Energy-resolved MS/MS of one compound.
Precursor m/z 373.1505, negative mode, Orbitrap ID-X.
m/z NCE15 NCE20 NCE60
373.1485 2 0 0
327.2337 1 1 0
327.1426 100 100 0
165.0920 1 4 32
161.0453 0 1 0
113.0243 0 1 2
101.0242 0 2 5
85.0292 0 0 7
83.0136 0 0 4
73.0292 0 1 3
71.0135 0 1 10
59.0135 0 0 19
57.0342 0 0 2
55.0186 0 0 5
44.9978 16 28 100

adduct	[M+HCOO]-
fragments	165.0920 C10H13O2-; 71.0135 C3H3O2-; 59.0135 C2H3O2-; 44.9978 CHO2-
formula	C16H24O7
class	Organooxygen compounds / Carbohydrates and carbohydrate conjugates
smiles	CC(O)CCc1ccc(OC2OC(CO)C(O)C(O)C2O)cc1
